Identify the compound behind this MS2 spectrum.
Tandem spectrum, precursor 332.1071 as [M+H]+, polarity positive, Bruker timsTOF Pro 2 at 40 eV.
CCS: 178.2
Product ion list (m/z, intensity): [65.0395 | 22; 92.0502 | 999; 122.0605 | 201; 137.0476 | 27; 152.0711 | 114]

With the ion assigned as [M+H]+, the free molecule has mass 332.1071 - 1.0073 = 331.0998.
Taking C16H17N3O3S from the 67 candidates at 10 ppm (+2.3 ppm error, RDBE 10).
With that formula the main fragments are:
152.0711 C8H10NO2+, loss of C8H8N2OS
122.0605 C7H8NO+, loss of C9H10N2O2S
92.0502 C6H6N+, loss of C10H12N2O3S
Structure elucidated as CCc1cc2c(=O)n(Cc3nccc(OC)c3OC)cnc2s1; its formula is C16H17N3O3S.
